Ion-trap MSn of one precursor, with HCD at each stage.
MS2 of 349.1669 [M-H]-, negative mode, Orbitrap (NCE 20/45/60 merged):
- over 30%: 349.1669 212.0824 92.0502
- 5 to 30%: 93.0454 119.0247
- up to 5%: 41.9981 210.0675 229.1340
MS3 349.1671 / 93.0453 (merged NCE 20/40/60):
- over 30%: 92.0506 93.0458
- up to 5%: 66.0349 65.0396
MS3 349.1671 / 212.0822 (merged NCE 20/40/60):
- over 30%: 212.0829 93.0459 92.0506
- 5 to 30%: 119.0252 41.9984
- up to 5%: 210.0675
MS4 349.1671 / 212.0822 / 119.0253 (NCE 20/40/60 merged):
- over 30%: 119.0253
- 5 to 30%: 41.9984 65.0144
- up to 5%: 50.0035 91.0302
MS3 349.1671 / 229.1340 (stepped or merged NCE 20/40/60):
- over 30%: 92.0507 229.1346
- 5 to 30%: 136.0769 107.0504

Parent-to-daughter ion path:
C20H21N4O2-, minus C15H16N2O2 gives C5H5N2-
C20H21N4O2-, minus C8H11NO gives C12H10N3O-, minus C6H7N gives C6H3N2O-
C20H21N4O2-, minus C6H4N2O gives C14H17N2O-
FORMULA	C20H22N4O2
SMILES	O=C(Nc1cccnc1)c1ccc(NC(=O)C2CC23CCNCC3)cc1
